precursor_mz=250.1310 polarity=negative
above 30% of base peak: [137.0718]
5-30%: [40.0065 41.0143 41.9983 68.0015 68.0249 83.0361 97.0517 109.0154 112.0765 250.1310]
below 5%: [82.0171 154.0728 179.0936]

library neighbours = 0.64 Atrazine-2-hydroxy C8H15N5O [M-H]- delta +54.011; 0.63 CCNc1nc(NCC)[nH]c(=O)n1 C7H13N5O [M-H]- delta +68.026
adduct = [M-H]-
neutral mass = 251.1382
candidate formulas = C11H17N5O2 (+0.2 ppm), C11H25NOS2 (+2.1 ppm), C6H18ClN9 (+3.6 ppm), C8H18FN5O3 (-4.3 ppm)
formula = C11H17N5O2
smiles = CNC(=O)Cn1cnc(NC(=O)CCC2CC2)n1
instrument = Orbitrap ID-X, MSn scans merged into one pseudo-MS2
collision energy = merged NCE 20/30/40/60
